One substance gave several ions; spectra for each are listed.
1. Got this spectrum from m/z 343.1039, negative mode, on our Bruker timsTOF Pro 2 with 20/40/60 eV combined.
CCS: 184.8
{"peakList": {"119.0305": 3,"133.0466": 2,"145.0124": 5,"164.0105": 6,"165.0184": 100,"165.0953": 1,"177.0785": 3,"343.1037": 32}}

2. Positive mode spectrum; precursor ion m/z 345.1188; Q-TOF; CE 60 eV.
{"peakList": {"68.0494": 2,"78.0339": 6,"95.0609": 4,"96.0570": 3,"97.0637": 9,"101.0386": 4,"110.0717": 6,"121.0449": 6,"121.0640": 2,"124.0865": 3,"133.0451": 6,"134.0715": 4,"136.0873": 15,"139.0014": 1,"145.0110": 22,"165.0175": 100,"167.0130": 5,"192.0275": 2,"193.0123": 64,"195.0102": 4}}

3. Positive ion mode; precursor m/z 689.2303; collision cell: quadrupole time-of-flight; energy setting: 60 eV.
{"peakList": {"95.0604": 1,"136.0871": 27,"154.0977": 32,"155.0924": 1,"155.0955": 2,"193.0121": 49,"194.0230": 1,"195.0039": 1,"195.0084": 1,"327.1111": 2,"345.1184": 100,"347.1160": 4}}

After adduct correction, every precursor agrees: 344.1112 from 343.1039 as [M-H]-; 344.1115 from 345.1188 as [M+H]+; 344.1115 from 689.2303 as [2M+H]+.
formula	C17H17FN4OS
fragments	from the [M+H]+ precursor, 193.0123 C10H6FOS+; 165.0175 C9H6FS+; 145.0110 C9H5S+; 136.0873 C7H10N3+; 110.0717 C5H8N3+
smiles	Cc1c(C(=O)NC2CCc3nnc(C)n3C2)sc2cccc(F)c12
